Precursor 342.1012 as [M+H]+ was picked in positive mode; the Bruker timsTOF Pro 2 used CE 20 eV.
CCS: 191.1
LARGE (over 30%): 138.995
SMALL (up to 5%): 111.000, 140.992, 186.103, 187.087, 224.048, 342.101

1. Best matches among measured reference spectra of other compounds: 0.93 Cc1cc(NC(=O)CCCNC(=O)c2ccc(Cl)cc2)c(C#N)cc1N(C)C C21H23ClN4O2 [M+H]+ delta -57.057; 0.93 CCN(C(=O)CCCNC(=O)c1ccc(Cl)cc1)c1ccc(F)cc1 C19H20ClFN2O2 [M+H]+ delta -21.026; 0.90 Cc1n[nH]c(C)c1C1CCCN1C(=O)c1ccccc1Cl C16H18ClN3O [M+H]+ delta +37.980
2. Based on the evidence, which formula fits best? C18H16ClN3O2
3. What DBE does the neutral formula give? 12
4. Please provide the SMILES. N#Cc1cccc(NC(=O)CCCNC(=O)c2ccc(Cl)cc2)c1
5. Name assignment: 4-[(4-chlorophenyl)formamido]-N-(3-cyanophenyl)butanamide
